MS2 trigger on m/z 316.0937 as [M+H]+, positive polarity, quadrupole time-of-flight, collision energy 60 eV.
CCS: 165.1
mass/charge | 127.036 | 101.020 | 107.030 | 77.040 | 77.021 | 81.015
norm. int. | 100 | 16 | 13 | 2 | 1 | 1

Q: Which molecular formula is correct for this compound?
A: C13H15F2N3O2S
Q: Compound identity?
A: N-[(2,5-difluorophenyl)methyl]-1-(propan-2-yl)-1H-imidazole-4-sulfonamide
Q: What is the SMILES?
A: CC(C)n1cnc(S(=O)(=O)NCc2cc(F)ccc2F)c1
